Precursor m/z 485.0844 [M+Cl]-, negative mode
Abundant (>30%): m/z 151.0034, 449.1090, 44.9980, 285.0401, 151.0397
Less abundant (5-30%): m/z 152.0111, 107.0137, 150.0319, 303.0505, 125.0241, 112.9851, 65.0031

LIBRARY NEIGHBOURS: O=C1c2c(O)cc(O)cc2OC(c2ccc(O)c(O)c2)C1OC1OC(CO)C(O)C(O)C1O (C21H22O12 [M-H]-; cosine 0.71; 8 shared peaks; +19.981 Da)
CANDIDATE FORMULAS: C13H25F2N4O7PS (+0.1 ppm), C10H21ClF6N8OS (-0.4 ppm), C21H22O11 (-2.7 ppm); 164 CHNOPSFCl formulas within 5 ppm
FORMULA: C21H22O11
RDBE: 11
CLASS: Flavonoids / Flavonoid glycosides
NP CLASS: Shikimates and Phenylpropanoids / Flavonoids
SMILES: c1c(C2Oc3cc(O)cc(O)c3C(=O)C2OC2OC(C)C(O)C(O)C2O)ccc(O)c1O
REPORTED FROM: Smilax glabra, Vitis vinifera and others
INSTRUMENT: Orbitrap ID-X, MSn scans merged into one pseudo-MS2
COLLISION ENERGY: merged NCE 15/20/40/60
